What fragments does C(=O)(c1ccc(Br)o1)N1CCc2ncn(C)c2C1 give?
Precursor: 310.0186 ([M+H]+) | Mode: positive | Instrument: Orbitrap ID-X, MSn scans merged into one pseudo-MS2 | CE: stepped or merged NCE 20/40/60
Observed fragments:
41.039; 24 C3H5+
42.034; 143 C2H4N+
66.010; 91 C4H2O+
67.041; 51 C4H5N+
68.049; 71 C4H6N+
94.052; 204 C5H6N2+
109.076; 803 C6H9N2+
116.933; 155 C3H2Br+
121.076; 50 C7H9N2+
136.087; 81 C7H10N3+
172.923; 317 C5H2BrO2+
310.018; 999 C12H13BrN3O2+
